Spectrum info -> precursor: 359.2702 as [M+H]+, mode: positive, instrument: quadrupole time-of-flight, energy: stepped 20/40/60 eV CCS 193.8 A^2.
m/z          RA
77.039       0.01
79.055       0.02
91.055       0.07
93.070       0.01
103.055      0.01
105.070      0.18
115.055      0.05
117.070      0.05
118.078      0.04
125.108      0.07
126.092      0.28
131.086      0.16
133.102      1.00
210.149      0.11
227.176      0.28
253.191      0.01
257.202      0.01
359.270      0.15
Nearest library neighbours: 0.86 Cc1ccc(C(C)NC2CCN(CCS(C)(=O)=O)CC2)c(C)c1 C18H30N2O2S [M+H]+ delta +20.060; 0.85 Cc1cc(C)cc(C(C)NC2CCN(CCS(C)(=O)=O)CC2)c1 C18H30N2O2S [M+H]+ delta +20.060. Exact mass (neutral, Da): 358.2620. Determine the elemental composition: C22H34N2O2. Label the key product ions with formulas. 227.176 C12H23N2O2+; 133.102 C10H13+; 126.092 C7H12NO+. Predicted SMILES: Cc1cccc(C)c1C(C)NC(=O)C1CCC(NC(=O)C(C)(C)C)CC1. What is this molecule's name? N-[1-(2,6-dimethylphenyl)ethyl]-4-(2,2-dimethylpropanamido)cyclohexane-1-carboxamide.
